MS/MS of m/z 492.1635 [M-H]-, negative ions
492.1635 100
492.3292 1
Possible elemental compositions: C18H30Cl2FN9S (+0.4 ppm), C23H31N3O5S2 (+0.5 ppm), C17H28ClF4N5O5 (-1.5 ppm), C17H27F4N3O9 (+4.9 ppm); 148 CHNOPSFCl formulas within 5 ppm. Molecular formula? C23H31N3O5S2. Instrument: Orbitrap ID-X. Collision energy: NCE 20%.
